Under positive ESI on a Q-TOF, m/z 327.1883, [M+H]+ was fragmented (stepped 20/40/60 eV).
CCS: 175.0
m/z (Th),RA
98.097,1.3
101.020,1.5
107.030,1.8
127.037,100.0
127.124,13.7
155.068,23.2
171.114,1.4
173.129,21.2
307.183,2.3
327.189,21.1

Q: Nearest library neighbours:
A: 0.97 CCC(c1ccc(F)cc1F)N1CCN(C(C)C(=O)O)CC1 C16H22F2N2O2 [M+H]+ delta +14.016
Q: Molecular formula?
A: C17H24F2N2O2
Q: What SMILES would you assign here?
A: C(CC)(C(=O)O)N1CCN(C(CC)c2ccc(F)cc2F)CC1
